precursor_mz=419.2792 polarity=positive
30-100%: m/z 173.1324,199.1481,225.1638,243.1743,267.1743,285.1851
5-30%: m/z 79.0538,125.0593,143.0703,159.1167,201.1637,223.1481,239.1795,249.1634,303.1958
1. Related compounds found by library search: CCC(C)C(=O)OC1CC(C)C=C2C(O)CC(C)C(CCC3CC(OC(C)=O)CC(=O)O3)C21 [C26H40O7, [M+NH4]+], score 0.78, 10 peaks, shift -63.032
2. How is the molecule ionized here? [M+H-H2O]+
3. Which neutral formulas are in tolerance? C25H40O6 (0.0 ppm), C22H41FO7 (-2.6 ppm), C17H38FN8O2P (-3.3 ppm); 25 CHNOPSFCl formulas within 5 ppm
4. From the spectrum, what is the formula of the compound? C25H40O6
5. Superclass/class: Hydroxy acids and derivatives / Medium-chain hydroxy acids and derivatives
6. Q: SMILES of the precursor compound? CCC(C)(C)C(=O)OC1CC(C)C=C2C=CC(C)C(CCC(O)CC(O)CC(=O)O)C21
7. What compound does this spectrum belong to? Simvastatin acid
8. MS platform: Orbitrap ID-X
9. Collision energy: NCE 15%
